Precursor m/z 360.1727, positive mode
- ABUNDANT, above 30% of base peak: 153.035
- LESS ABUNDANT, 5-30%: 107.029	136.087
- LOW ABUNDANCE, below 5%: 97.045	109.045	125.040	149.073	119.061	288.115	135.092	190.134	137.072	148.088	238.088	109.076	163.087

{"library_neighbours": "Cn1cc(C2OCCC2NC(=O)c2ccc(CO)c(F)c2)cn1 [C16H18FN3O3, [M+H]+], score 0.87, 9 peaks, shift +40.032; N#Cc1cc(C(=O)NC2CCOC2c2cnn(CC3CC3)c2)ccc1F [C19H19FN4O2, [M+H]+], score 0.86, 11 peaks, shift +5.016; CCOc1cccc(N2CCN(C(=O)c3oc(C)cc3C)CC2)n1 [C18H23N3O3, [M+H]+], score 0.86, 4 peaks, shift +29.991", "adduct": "[M+H]+", "formula": "C19H22FN3O3", "fragments": "153.035 C8H6FO2+; 136.087 C7H10N3+; 107.029 C7H4F+", "smiles": "O=C(NC1CCOC1c1cnn(CC2CC2)c1)c1ccc(CO)c(F)c1", "instrument": "Bruker timsTOF Pro 2", "collision_energy": "40 eV", "ccs": "195.3"}
